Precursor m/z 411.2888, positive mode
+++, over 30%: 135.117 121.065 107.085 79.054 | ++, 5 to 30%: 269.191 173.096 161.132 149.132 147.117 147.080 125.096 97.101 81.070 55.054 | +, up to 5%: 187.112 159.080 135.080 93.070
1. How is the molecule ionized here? [M+H]+
2. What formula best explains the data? C27H38O3
3. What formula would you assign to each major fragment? 135.117 C10H15+; 125.096 C8H13O+; 121.065 C8H9O+; 107.085 C8H11+; 79.054 C6H7+
4. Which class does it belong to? Steroid esters
5. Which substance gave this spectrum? Boldenone Cypionate
6. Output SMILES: O=C(CCC1CCCC1)OC1CCC2C3CCC4=CC(=O)C=CC4(C)C3CCC12C
7. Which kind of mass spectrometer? Orbitrap ID-X
8. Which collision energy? NCE 30
